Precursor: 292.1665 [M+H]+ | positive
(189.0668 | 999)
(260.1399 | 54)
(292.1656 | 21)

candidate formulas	C14H26ClNO3 (-3.1 ppm), C15H21N3O3 (+3.2 ppm), C13H18FN7 (-5.3 ppm), C10H19F2N7O (-9.2 ppm); 15 CHNOPSFCl formulas within 10 ppm
formula	C15H21N3O3
fragments	260.1399 C14H18N3O2+; 189.0668 C10H9N2O2+
smiles	CCN(CCOC)C(=O)c1ccc2c(c1)[nH]c(=O)n2CC
instrument	Bruker timsTOF Pro 2
collision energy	20 eV
ccs	171.1
